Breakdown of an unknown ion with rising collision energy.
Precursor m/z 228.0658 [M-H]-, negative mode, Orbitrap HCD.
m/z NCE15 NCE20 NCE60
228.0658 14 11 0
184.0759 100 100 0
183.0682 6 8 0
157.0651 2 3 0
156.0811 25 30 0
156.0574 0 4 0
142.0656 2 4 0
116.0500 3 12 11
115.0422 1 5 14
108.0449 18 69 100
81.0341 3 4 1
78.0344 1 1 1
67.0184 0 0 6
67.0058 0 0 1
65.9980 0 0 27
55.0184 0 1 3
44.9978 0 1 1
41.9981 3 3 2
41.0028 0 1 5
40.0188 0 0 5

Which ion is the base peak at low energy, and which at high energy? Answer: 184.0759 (C12H10NO-) and 108.0449 (C6H6NO-), respectively.
Question: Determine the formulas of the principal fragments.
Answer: 184.0759 C12H10NO-; 156.0811 C11H10N-; 116.0500 C8H6N-; 115.0422 C8H5N-; 108.0449 C6H6NO-; 65.9980 C3NO-
Question: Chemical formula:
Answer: C13H11NO3
Question: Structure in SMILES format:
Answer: C1CC1c1onc(-c2ccccc2)c1C(=O)O
